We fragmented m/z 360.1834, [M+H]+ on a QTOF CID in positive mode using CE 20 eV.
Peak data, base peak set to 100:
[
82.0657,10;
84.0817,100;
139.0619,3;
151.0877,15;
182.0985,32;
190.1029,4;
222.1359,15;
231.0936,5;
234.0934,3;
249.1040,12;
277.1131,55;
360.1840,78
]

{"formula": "C18H22FN5O2", "smiles": "O=C(c1cn(C2CCNCC2)nn1)N1CCOC(c2ccccc2F)C1", "name": "2-(2-fluorophenyl)-4-[1-(piperidin-4-yl)-1H-1,2,3-triazole-4-carbonyl]morpholine"}
